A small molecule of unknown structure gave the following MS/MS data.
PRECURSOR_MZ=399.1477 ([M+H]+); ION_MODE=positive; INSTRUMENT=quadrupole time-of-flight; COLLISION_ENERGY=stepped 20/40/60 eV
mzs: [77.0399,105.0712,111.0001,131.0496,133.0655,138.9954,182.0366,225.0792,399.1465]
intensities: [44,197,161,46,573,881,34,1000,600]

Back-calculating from [M+H]+, 399.1477 - 1.0073 yields a neutral mass of 398.1404 Da.
149 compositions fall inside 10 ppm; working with C22H23ClN2O3 (+1.8 ppm; RDBE 12).
Fragment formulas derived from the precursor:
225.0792 C11H14ClN2O+, loss of C11H10O2
138.9954 C7H4ClO+, loss of C15H20N2O2
133.0655 C9H9O+, loss of C13H15ClN2O2
111.0001 C6H4Cl+, loss of C16H20N2O3
105.0712 C8H9+, loss of C14H15ClN2O3
Substructure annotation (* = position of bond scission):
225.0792 *N1CCN(C(=O)c2ccc(Cl)cc2)CC1
138.9954 *C(=O)c1ccc(Cl)cc1
133.0655 *C1CCOc2ccccc21
111.0001 *c1ccc(Cl)cc1
The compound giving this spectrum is 1-[4-(4-chlorobenzoyl)piperazin-1-yl]-2-(3,4-dihydro-2H-1-benzopyran-4-yl)ethan-1-one, C22H23ClN2O3, SMILES O=C(CC1CCOc2ccccc21)N1CCN(C(=O)c2ccc(Cl)cc2)CC1.
